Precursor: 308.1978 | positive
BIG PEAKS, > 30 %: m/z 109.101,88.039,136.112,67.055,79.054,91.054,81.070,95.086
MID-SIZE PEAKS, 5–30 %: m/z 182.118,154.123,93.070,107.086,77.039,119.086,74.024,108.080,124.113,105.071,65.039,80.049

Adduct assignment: [M+H]+
Q: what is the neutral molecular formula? C16H25N3O3
Fragment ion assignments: 136.112 C9H14N+; 109.101 C8H13+; 88.039 C3H6NO2+; 79.054 C6H7+; 67.055 C5H7+
Calc. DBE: 6
Inferred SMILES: CC(C)Cc1noc(CN2C(C(=O)O)CC3CCCCC32)n1
Instrument: Bruker timsTOF Pro 2
Energy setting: 60 eV
CCS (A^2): 176.2
